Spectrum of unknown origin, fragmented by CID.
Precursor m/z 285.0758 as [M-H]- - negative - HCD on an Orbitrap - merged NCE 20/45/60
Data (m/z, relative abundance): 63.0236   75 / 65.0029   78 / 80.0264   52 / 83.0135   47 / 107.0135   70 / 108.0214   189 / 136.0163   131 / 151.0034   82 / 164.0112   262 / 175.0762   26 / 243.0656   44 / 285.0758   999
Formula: C16H14O5
Smiles: COc1ccc(C2CC(=O)c3c(O)cc(O)cc3O2)cc1
Name: Isosakuranetin
